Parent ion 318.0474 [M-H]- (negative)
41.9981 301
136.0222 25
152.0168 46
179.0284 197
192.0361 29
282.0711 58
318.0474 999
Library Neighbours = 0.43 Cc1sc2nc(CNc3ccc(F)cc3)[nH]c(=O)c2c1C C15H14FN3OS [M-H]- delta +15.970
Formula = C15H14ClN3OS
Neutral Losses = ClH (hydrogen chloride) to 282.0711
Diagnostic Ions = 41.9981 = cyanate
Smiles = s1c(C)c(C)c2c(=O)[nH]c(CNc3ccccc3Cl)nc12
Instrument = Orbitrap ID-X
Collision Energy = stepped or merged NCE 20/45/60
